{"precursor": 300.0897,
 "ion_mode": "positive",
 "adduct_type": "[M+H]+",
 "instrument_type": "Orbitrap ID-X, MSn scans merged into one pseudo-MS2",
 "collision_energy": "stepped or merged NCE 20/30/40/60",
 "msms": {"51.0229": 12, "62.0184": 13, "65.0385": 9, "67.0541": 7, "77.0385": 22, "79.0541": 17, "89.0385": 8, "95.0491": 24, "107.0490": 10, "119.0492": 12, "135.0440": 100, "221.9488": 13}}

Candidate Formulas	C13H17NO5S (-1.1 ppm), C8H16Cl2FN7 (-1.3 ppm), C11H14ClF4N3 (+4.0 ppm), C9H11ClFN9 (+4.8 ppm), C10H18FNO6S (-4.9 ppm); 17 CHNOPSFCl formulas within 5 ppm
Formula	C13H17NO5S
Fragments	135.0440 C8H7O2+, 119.0492 C8H7O+, 107.0490 C7H7O+, 95.0491 C6H7O+, 79.0541 C6H7+, 77.0385 C6H5+, 62.0184 C2H6S+, 51.0229 C4H3+
Diagnostic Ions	77.0385 = phenyl
Groups	carboxylic acid; sulfonamide; benzene ring
Smiles	O=C(O)c1cccc(CNS(=O)(=O)CC2CCCO2)c1
